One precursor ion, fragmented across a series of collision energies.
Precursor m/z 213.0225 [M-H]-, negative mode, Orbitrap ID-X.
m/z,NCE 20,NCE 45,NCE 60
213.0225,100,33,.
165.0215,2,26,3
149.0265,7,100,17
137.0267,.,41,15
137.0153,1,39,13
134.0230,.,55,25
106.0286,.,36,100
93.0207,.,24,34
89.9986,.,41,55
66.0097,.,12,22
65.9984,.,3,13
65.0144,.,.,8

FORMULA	C7H4F2N4O2
SMILES	n12ncnc1ncc(C(=O)O)c2C(F)F
